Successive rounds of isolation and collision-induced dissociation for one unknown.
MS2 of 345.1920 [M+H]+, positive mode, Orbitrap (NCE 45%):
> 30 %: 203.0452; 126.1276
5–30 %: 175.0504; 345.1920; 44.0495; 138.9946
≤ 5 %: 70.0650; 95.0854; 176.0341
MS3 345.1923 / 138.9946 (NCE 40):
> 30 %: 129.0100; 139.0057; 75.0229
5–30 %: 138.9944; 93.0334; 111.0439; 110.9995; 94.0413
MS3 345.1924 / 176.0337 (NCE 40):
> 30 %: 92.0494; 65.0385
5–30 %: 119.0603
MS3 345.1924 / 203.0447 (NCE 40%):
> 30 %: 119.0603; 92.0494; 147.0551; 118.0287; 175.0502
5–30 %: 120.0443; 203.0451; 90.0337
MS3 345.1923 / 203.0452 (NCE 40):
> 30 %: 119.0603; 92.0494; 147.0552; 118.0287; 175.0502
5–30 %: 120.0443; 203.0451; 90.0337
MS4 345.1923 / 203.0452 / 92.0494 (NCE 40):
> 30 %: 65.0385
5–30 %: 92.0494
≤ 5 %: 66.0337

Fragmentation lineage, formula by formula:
C18H25N4O3+, minus C9H19N3 gives C9H6NO3+
C18H25N4O3+, minus C8H18N2 gives C10H7N2O3+, minus C4HNO3 gives C6H6N+
FORMULA	C18H24N4O3
SMILES	C1NC(=O)c2ccc(C(=O)NCCC3CCN(C)CC3)cc2NC1=O
